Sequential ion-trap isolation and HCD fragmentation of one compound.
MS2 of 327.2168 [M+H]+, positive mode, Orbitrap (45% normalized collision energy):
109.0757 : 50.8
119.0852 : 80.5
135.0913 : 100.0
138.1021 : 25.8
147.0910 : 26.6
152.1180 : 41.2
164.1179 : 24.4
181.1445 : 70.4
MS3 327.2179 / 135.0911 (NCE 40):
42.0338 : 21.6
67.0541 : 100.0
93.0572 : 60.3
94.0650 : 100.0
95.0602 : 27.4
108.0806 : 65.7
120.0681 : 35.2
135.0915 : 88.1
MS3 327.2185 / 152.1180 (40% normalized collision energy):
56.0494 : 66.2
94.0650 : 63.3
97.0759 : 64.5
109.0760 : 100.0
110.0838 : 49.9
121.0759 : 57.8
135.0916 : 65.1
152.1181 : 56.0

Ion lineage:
C19H27N4O+, minus C11H16N2O gives C8H11N2+
C19H27N4O+, minus C11H13NO gives C8H14N3+
1. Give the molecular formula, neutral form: C19H26N4O
2. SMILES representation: CCc1cccc(CC(=O)NCC2CNCC2c2cncn2C)c1
